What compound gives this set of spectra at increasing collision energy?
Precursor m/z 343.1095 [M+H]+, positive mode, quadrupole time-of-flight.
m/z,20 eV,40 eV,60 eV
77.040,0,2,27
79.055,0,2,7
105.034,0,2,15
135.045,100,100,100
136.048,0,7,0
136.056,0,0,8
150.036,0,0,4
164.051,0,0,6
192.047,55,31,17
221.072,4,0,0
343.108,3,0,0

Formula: C18H15FN2O4
Smiles: O=C1CCc2cc(C(=O)NCc3ccc4c(c3)OCO4)c(F)cc2N1
